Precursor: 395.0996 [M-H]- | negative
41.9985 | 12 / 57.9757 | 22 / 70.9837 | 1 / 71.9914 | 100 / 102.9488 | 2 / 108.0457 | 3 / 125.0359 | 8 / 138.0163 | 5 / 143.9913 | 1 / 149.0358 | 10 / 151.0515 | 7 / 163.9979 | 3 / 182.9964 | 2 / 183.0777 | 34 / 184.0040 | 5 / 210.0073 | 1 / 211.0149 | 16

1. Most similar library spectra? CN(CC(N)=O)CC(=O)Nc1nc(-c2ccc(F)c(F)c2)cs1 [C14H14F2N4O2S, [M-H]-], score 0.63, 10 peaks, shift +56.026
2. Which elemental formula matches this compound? C17H18F2N4O3S
3. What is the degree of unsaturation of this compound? 10
4. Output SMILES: c1sc(NC(=O)CN2CC(OC)CC2C(N)=O)nc1-c1ccc(F)c(F)c1
5. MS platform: Orbitrap ID-X
6. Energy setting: NCE 60
